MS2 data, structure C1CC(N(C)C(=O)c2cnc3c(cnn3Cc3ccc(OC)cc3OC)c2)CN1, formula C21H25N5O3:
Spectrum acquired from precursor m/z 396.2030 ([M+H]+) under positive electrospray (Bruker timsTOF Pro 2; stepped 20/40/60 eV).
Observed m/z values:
S, 30-100%:
121.065, 151.076, 296.103, 396.204
M, 5-30%:
77.039, 91.054, 123.080
